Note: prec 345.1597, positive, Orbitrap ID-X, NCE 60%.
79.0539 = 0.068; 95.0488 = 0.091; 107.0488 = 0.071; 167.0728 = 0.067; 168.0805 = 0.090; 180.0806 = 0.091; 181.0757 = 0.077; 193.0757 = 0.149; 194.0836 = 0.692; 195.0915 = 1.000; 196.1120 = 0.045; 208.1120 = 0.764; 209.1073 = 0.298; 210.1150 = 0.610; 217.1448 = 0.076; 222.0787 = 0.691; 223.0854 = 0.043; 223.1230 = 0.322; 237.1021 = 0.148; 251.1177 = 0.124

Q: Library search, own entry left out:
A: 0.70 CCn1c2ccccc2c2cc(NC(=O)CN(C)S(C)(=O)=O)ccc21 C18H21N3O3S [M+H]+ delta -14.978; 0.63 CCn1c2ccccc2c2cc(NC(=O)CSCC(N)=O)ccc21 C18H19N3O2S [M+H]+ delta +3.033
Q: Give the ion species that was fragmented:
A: [M+H]+
Q: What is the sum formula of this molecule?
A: C22H20N2O2
Q: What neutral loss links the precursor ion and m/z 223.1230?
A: C7H6O2
Q: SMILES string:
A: CCn1c2ccccc2c2cc(NC(=O)COc3ccccc3)ccc21
